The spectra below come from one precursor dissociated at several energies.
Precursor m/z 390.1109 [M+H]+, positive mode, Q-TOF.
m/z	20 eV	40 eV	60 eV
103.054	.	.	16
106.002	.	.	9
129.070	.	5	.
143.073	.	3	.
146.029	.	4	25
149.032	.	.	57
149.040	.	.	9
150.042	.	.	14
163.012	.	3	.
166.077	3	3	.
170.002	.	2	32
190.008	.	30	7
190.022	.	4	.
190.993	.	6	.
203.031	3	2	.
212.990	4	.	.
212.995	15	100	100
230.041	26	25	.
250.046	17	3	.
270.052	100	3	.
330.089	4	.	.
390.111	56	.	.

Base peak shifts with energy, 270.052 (C8H11F3N3O2S+) first, then 212.995 (C5H4F3N2O2S+) at the top of the ramp.
{"fragments": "270.052 C8H11F3N3O2S+; 250.046 C8H10F2N3O2S+; 212.995 C5H4F3N2O2S+; 190.008 C5H5FN3O2S+; 170.002 C5H4N3O2S+; 149.032 C5H4F3N2+; 103.054 C8H7+", "formula": "C16H18F3N3O3S", "smiles": "CC1CN(S(=O)(=O)c2cn(C)nc2C(F)(F)F)C(c2ccccc2)CO1"}
